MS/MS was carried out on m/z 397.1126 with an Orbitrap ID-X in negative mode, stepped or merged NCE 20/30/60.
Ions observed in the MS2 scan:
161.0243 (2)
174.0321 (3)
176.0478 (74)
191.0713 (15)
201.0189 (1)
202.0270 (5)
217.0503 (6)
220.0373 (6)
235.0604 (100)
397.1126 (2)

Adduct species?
[M-H]-
Molecular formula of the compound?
C18H22O10
Annotated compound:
Cnidioside B
Best-matching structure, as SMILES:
COc1c(OC2OC(CO)C(O)C(O)C2O)c(CCC(=O)O)cc2ccoc12
